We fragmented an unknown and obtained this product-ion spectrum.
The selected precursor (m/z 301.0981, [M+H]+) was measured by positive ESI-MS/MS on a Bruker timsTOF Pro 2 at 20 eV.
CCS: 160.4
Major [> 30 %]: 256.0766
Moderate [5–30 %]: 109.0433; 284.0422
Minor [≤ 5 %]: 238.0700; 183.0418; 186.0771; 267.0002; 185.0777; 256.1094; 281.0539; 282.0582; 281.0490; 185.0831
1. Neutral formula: C16H13FN2O3
2. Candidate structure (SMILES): O=C(Cn1c(=O)oc2ccccc21)NCc1ccc(F)cc1
3. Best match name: N-[(4-fluorophenyl)methyl]-2-(2-oxo-2,3-dihydro-1,3-benzoxazol-3-yl)acetamide
